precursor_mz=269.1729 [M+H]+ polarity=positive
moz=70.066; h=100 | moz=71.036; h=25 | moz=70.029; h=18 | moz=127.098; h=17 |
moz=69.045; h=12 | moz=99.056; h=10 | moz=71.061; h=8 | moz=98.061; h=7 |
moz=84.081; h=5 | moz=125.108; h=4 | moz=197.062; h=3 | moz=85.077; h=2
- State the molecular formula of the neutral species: C11H20N6O2
- What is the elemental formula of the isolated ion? C11H21N6O2+
- What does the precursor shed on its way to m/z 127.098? C6H10N2O2
- Annotated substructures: amide
- Deduced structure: CC(NC(=O)C(C)n1nnnc1C(C)(C)C)C(N)=O
- Which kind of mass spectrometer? Bruker timsTOF Pro 2
- CE: 60 eV
- CCS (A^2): 162.0
